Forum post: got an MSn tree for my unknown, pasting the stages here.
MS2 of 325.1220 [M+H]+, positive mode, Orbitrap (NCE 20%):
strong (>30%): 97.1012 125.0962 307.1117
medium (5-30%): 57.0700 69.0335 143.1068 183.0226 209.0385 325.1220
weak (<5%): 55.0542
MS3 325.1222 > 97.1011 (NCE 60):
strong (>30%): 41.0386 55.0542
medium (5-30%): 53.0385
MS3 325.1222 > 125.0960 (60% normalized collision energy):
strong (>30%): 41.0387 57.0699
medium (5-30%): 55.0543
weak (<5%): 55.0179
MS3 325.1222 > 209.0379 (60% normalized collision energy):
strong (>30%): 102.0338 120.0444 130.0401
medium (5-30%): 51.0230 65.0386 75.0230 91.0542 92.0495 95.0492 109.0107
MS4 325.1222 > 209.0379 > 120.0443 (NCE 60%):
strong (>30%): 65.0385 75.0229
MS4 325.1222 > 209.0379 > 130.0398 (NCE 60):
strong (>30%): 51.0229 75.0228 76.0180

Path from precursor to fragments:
C15H21N2O4S+ -(C8H8N2O4S)-> C7H13+
C15H21N2O4S+ -(C7H8N2O3S)-> C8H13O+
C15H21N2O4S+ -(C6H12O2)-> C9H9N2O2S+
{"formula": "C15H20N2O4S", "smiles": "CC(C)(C)CC(CC(=O)O)NS(=O)(=O)c1ccccc1C#N"}
